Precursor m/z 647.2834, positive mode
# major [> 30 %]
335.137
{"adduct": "[2M+Na]+", "formula": "C18H20N2O3", "instrument": "Bruker timsTOF Pro 2", "collision_energy": "20 eV", "ccs": "276.6"}
